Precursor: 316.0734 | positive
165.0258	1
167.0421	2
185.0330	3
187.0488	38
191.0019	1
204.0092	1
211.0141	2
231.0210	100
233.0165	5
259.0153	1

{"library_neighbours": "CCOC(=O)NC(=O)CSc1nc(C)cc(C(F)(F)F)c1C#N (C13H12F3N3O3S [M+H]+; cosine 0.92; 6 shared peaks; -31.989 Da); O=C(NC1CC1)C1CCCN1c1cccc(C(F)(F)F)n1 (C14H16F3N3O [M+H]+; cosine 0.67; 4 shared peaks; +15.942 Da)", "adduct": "[M+H]+", "neutral_mass": "315.0653", "formula": "C13H12F3N3OS", "fragments": "231.0210 C9H6F3N2S+; 187.0488 C8H6F3N2+; 185.0330 C8H4F3N2+", "smiles": "Cc1cc(C(F)(F)F)c(C#N)c(SCC(=O)NC2CC2)n1", "instrument": "Bruker timsTOF Pro 2", "collision_energy": "40 eV", "ccs": "168.2"}
